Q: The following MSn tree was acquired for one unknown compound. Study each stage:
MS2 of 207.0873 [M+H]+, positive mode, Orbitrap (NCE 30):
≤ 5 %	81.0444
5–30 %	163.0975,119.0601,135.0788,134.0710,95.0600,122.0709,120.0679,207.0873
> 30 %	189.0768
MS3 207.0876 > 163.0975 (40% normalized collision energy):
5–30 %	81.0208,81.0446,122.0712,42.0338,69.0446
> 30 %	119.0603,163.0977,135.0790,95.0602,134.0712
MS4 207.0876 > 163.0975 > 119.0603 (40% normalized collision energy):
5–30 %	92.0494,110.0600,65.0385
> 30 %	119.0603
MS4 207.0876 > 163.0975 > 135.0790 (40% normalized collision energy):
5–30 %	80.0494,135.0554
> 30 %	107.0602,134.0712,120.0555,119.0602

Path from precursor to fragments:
C9H11N4O2+ -(CO2)-> C8H11N4+ -(CH4N2)-> C7H7N2+
C9H11N4O2+ -(CO2)-> C8H11N4+ -(CH2N)-> C7H9N3+
FORMULA	C9H10N4O2
SMILES	OC(=O)c1c(C)nn(C)c1-n1cccn1
